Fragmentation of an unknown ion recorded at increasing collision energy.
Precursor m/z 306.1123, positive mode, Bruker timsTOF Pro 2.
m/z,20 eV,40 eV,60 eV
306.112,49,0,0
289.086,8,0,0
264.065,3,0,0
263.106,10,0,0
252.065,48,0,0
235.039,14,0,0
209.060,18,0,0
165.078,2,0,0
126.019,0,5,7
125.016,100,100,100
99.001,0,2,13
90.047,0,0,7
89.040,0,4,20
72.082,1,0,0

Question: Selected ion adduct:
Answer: [M+H]+
Question: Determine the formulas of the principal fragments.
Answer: 252.065 C10H11ClN5O+, 235.039 C10H8ClN4O+, 209.060 C9H10ClN4+, 125.016 C7H6Cl+, 89.040 C7H5+
Question: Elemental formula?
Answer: C14H16ClN5O
Question: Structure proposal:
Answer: C(NC(=O)Nc1ncn(Cc2ccc(Cl)cc2)n1)C1CC1
